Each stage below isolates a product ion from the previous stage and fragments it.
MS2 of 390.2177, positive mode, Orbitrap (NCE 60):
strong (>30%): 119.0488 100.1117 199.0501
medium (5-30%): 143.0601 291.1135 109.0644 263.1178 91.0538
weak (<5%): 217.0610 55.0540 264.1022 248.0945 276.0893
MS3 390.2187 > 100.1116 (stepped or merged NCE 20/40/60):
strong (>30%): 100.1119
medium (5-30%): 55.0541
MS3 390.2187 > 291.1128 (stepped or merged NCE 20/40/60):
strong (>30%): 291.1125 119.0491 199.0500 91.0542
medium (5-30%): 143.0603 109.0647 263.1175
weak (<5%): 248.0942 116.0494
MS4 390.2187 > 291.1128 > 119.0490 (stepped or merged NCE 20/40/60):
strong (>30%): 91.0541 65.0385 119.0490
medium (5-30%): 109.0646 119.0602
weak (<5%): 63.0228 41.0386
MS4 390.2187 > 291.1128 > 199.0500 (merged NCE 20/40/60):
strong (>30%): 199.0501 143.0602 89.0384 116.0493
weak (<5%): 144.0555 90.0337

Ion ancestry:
C24H28N3O2+ -(C18H14N2O2)-> C6H14N+
C24H28N3O2+ -(C6H13N)-> C18H15N2O2+ -(C10H8N2O)-> C8H7O+
C24H28N3O2+ -(C6H13N)-> C18H15N2O2+ -(C7H8)-> C11H7N2O2+
So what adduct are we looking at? [M+H]+
Write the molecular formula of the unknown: C24H27N3O2
Top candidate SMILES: N(C(=O)c1cccc(C)c1)c1c(C(=O)N2CCC(C)CC2)[nH]c2ccc(C)cc12
Name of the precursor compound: 3-methyl-N-[5-methyl-2-(4-methylpiperidine-1-carbonyl)-1H-indol-3-yl]benzamide
